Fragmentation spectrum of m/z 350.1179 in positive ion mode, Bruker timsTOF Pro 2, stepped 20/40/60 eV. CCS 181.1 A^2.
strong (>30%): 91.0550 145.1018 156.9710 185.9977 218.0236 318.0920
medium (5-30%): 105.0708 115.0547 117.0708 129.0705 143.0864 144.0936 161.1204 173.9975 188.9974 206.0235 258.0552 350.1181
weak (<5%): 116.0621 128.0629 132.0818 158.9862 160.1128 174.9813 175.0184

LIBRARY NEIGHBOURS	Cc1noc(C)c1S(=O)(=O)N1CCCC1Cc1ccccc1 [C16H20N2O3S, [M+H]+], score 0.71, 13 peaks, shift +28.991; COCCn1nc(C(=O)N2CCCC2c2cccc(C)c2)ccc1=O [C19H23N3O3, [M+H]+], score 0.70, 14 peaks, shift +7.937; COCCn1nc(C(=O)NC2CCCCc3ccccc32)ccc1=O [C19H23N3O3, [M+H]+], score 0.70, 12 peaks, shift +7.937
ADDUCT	[M+H]+
CANDIDATE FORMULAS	C8H19Cl2F2N9 (-0.7 ppm), C16H25ClFNS2 (+1.5 ppm), C16H19N3O4S (+2.9 ppm), C13H21ClFN5OS (-9.5 ppm); 88 CHNOPSFCl formulas within 10 ppm
FORMULA	C16H19N3O4S
PRECURSOR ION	C16H20N3O4S+
DIAGNOSTIC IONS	91.0550 = benzyl/tropylium
RDBE	9
SMILES	COC(=O)c1cc(S(=O)(=O)N2CCCC(c3ccccc3)C2)[nH]n1
